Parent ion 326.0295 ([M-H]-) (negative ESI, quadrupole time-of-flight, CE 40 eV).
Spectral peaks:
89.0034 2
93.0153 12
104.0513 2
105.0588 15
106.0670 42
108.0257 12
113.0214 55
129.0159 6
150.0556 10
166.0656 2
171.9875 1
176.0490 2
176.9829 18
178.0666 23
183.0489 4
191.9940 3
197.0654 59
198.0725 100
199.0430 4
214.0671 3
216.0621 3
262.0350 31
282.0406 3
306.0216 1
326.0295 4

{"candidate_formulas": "C10H10N5O6P (-0.3 ppm), C11H18ClNO4S2 (+0.6 ppm), C10H16ClFN3O2PS (-1.7 ppm), C14H11F2NO4S (-2.8 ppm), C11H6N9O2P (-4.4 ppm); 84 CHNOPSFCl formulas within 10 ppm", "formula": "C14H11F2NO4S", "rdbe": "9", "smiles": "Cc1ccc(NS(=O)(=O)c2ccc(F)cc2F)cc1C(=O)O"}
